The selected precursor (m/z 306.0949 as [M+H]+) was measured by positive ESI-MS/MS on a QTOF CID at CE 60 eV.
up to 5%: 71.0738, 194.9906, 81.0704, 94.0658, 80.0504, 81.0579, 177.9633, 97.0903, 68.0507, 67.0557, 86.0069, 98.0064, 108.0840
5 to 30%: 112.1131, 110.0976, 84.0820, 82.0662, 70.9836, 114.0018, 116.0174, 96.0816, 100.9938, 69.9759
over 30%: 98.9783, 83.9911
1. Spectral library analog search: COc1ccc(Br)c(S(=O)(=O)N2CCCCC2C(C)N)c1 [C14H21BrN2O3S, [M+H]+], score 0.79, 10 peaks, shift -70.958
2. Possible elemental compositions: C11H19N3O3S2 (+2.8 ppm), C9H16FN7S2 (-5.4 ppm), C19H12FNO2 (+7.9 ppm); 46 CHNOPSFCl formulas within 10 ppm
3. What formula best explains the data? C11H19N3O3S2
4. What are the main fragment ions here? 112.1131 C7H14N+; 110.0976 C7H12N+; 98.9783 C3HNOS+; 84.0820 C5H10N+; 83.9911 C3H2NS+
5. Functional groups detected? methoxy; tertiary amine; sulfonamide
6. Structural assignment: O=S(=O)(NC1CCCC1N(C)C)c1cc(OC)ns1
